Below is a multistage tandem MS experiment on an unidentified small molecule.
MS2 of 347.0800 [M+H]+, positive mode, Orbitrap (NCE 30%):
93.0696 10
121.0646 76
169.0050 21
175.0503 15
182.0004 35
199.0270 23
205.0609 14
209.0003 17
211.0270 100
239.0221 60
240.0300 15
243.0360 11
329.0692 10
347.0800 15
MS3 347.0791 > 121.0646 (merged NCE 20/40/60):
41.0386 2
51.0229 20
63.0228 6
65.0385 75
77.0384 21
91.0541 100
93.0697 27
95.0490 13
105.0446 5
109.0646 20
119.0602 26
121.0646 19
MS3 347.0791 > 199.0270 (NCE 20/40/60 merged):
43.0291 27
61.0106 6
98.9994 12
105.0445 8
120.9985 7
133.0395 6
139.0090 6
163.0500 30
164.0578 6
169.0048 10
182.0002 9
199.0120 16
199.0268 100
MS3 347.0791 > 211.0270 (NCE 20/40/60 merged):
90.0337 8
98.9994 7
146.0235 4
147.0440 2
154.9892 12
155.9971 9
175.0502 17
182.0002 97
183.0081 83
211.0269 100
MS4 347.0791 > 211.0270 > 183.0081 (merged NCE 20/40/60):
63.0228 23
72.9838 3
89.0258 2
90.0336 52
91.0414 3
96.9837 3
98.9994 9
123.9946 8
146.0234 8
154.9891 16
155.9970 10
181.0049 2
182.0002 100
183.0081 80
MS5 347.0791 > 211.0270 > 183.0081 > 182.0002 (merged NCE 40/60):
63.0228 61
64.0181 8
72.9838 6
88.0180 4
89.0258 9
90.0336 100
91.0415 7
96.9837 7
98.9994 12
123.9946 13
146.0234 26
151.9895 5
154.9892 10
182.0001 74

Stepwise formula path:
C17H16ClN2O4+ -(C9H7ClN2O3)-> C8H9O+
C17H16ClN2O4+ -(C9H8O2)-> C8H8ClN2O2+
C17H16ClN2O4+ -(C8H8O2)-> C9H8ClN2O2+ -(CH2N)-> C8H6ClNO2+ -(H)-> C8H5ClNO2+
{"formula": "C17H15ClN2O4", "smiles": "Cc1ccc(OCC(=O)NN=Cc2cc3c(cc2Cl)OCO3)cc1", "name": "N'-[(6-chloro-1,3-benzodioxol-5-yl)methylene]-2-(4-methylphenoxy)acetohydrazide"}
